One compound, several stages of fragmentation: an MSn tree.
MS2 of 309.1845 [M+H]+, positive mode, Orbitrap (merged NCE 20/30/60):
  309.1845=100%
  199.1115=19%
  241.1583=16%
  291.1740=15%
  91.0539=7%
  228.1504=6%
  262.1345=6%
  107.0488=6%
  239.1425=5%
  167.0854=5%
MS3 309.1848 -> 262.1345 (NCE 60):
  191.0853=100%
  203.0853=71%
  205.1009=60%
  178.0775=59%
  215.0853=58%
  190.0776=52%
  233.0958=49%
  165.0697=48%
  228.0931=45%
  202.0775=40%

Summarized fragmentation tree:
C21H25O2+ -(C2H7O)-> C19H18O+
{"formula": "C21H24O2", "smiles": "C#CC1(O)CCC2C3CCC4=CC(=O)CCC4=C3C=CC21CC", "name": "Gestrinone"}
